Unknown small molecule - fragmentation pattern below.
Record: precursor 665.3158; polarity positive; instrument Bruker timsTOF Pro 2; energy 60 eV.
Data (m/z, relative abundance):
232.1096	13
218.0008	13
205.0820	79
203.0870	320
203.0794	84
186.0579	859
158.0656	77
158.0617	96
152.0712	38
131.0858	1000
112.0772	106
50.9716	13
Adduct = [2M+H]+
Formula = C18H24N2O2S
Groups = amide; thioether; benzene ring; piperidine
Smiles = NC(=O)C1CCCN(C(=O)CSC2CCCc3ccccc32)C1
